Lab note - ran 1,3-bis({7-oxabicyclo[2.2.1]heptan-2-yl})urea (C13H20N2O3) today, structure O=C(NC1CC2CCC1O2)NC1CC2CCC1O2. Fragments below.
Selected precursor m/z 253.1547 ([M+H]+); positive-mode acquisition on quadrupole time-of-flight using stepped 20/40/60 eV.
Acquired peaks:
STRONG (30-100%) | 114.0917 [C6H12NO+]
MEDIUM (5-30%) | 77.0387 [C6H5+] / 79.0543 [C6H7+] / 96.0809 [C6H10N+] / 97.0649 [C6H9O+] / 253.1555 [C13H21N2O3+]
WEAK (0-5%) | 68.0497 [C4H6N+] / 72.0445 [C3H6NO+]
Collision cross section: 154.3
